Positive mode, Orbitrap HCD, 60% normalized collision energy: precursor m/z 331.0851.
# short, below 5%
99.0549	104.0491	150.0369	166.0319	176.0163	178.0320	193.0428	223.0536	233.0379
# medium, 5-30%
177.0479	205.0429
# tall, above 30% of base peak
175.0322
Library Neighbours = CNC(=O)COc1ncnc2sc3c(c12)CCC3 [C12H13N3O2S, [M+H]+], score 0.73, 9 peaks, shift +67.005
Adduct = [M+H]+
Neutral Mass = 330.0787
Candidate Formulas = C10H14F4N4O2S (+1.4 ppm), C13H16F2N4S2 (-1.9 ppm), C15H14N4O3S (-2.5 ppm), C15H20ClO4P (-2.9 ppm), C8H16F5N2O4P (+3.1 ppm); 41 CHNOPSFCl formulas within 5 ppm
Formula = C15H14N4O3S
Fragments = 233.0379 C11H9N2O2S+, 205.0429 C10H9N2OS+, 177.0479 C9H9N2S+, 176.0163 C9H6NOS+, 175.0322 C9H7N2S+
Smiles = Cc1cc(NC(=O)Cn2cnc3sc4c(c3c2=O)CCC4)no1
